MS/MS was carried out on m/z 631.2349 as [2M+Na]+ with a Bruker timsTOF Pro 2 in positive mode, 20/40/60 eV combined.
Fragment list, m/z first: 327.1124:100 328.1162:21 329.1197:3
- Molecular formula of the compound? C16H17FN2O3
